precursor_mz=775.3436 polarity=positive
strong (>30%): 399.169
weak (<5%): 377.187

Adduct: [2M+Na]+
Formula: C23H24N2O3
Precursor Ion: C46H48N4NaO6+
Instrument: Bruker timsTOF Pro 2
Collision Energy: 40 eV
Ccs: 259.4
